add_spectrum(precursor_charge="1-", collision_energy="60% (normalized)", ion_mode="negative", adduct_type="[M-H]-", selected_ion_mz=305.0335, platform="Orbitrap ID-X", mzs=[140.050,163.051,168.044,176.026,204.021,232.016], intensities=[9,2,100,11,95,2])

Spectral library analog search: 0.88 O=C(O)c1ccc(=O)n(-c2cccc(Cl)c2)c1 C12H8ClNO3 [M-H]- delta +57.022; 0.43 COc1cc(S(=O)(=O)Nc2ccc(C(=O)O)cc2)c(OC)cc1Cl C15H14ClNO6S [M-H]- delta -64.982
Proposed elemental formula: C14H11ClN2O4
How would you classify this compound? Organic acids and derivatives > Carboxylic acids and derivatives > Amino acids, peptides, and analogues
What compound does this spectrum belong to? Vadadustat
Resolved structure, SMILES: c1ccc(-c2cnc(C(=O)NCC(=O)O)c(O)c2)cc1Cl
